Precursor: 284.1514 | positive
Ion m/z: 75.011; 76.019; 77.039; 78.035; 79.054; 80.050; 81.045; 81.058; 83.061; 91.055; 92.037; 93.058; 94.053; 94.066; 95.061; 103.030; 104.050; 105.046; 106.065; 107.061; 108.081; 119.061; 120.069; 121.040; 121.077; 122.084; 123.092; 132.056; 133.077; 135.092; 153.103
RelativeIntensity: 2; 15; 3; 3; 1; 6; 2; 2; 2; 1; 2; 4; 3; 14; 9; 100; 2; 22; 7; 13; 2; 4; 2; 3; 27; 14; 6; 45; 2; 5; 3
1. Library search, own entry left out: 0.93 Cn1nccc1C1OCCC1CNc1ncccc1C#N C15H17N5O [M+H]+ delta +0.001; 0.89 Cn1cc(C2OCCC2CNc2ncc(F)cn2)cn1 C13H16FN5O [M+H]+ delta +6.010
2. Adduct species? [M+H]+
3. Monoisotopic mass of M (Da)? 283.1433
4. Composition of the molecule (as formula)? C15H17N5O
5. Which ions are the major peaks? 132.056 C7H6N3+, 121.077 C7H9N2+, 105.046 C6H5N2+, 103.030 C6H3N2+, 76.019 C5H2N+
6. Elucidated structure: Cn1nccc1C1OCCC1CNc1ccc(C#N)cn1
7. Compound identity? 6-({[(2R,3S)-2-(1-methyl-1H-pyrazol-5-yl)oxolan-3-yl]methyl}amino)pyridine-3-carbonitrile
8. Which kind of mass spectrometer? Bruker timsTOF Pro 2
9. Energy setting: 60 eV
10. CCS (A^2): 167.8
